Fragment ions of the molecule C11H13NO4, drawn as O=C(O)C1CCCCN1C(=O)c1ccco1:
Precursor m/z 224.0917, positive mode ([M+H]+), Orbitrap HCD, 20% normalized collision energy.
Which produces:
84.081[7]
95.013[23]
178.086[100]
206.081[3]
224.092[5]
